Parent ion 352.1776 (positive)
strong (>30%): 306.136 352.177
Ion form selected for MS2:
[M+H]+
What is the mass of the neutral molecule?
351.1695
Formula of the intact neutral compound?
C19H21N5O2
Composition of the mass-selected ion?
C19H22N5O2+
What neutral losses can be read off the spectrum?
C2H6O (ethanol) to 306.136
Identified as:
ethyl 6-(4-{[1,2,4]triazolo[4,3-a]pyridin-3-yl}piperidin-1-yl)pyridine-3-carboxylate
Best-matching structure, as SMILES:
C1CN(c2ccc(C(=O)OCC)cn2)CCC1c1nnc2ccccn12
Which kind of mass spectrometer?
Bruker timsTOF Pro 2
Energy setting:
20 eV
Collision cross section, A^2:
185.3
